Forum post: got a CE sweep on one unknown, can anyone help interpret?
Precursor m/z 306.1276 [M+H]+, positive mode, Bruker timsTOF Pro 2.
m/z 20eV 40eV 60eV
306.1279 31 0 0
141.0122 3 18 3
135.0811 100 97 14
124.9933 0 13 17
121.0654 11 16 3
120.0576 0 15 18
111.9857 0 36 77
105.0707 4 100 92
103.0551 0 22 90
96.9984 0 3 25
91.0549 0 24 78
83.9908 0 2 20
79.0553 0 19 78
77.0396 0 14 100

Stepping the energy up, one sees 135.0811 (C9H11O+) lose its lead to 77.0396 (C6H5+).
Q: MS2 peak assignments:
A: 141.0122 C5H5N2OS+, 135.0811 C9H11O+, 124.9933 C5H3NOS+, 121.0654 C8H9O+, 111.9857 C4H2NOS+, 105.0707 C8H9+, 103.0551 C8H7+, 96.9984 C4H3NS+
Q: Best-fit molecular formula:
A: C15H19N3O2S
Q: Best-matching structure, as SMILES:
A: n1c(C(=O)N(C)CCc2ccccc2OC)csc1CN
Q: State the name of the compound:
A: 2-(aminomethyl)-N-[2-(2-methoxyphenyl)ethyl]-N-methyl-1,3-thiazole-4-carboxamide
